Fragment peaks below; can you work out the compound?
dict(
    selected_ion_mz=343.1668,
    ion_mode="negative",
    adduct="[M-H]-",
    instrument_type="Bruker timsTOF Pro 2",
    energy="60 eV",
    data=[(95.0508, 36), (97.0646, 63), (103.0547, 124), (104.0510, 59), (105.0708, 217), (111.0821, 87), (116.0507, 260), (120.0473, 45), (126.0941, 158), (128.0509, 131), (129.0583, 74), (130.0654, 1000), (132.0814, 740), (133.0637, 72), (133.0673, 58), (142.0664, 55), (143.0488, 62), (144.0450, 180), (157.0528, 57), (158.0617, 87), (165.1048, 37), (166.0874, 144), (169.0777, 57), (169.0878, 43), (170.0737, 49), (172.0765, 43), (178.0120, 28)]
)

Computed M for [M-H]-: 343.1668 + 1.0073 = 344.1741
10 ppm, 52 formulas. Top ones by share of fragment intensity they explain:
C19H24N2O4 +1.4 ppm, 96%
C13H25N6O3P +4.4 ppm, 96%
C17H21FN6O -5.8 ppm, 98%
Result: C19H24N2O4 (+1.4 ppm, RDBE 9). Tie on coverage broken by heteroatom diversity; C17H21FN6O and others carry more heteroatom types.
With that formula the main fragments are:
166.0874 C9H12NO2-, loss of C10H11NO2
144.0450 C9H6NO-, loss of C10H17NO3
132.0814 C9H10N-, loss of C10H13NO4
130.0654 C9H8N-, loss of C10H15NO4
126.0941 C7H12NO-, loss of C12H11NO3
116.0507 C8H6N-, loss of C11H17NO4
105.0708 C8H9-, loss of C11H14N2O4
Interpreted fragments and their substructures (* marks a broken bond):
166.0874 *C(=O)CN1CCCCCCC1=O
132.0814 *c1cccc2c1CCN(*)C2
130.0654 *c1cccc2c1CCN(*)C2
126.0941 *N1CCCCCCC1=O
Assigned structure O=C(O)c1cccc2c1CCN(C(=O)CN1CCCCCCC1=O)C2; molecular formula C19H24N2O4.
